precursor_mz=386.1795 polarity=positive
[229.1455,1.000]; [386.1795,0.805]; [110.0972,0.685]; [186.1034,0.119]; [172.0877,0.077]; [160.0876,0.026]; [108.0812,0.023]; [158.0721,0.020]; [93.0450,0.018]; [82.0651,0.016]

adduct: [M+H]+
formula: C20H21F2N5O
fragments: 110.0972 C7H12N+
rdbe: 12
groups: amide; tertiary amine; benzene ring; pyridine; piperidine; aryl fluoride
smiles: CC(C(=O)Nc1cc(F)ccc1F)N1CCC(c2nnc3ccccn23)CC1
instrument: Bruker timsTOF Pro 2
collision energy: 20/40/60 eV combined
ccs: 192.4
